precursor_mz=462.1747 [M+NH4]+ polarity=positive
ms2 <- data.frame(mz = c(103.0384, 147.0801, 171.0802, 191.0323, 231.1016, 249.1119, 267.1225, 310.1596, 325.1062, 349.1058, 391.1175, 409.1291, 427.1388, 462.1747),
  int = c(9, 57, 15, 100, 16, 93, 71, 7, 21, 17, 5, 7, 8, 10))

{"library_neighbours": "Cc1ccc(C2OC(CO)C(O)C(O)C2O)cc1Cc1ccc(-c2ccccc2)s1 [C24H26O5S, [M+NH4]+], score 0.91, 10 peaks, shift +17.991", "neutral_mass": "444.1407", "candidate_formulas": "C28H20N4S (0.0 ppm), C24H25FO5S (+0.5 ppm), C20H24N6O2S2 (+1.5 ppm), C18H28Cl2F6O (-2.8 ppm), C13H27ClFN8O2PS (+4.7 ppm); 132 CHNOPSFCl formulas within 5 ppm", "formula": "C24H25FO5S", "fragments": "349.1058 C22H18FOS+; 325.1062 C20H18FOS+; 267.1225 C14H19O5+; 249.1119 C14H17O4+; 231.1016 C14H15O3+; 191.0323 C11H8FS+; 171.0802 C12H11O+; 147.0801 C10H11O+", "class": "Carbohydrates and carbohydrate conjugates", "smiles": "c1(Cc2cc(C3OC(CO)C(O)C(O)C3O)ccc2C)ccc(-c2ccc(F)cc2)s1", "name": "Canagliflozin", "instrument": "Orbitrap ID-X", "collision_energy": "merged NCE 15/20"}
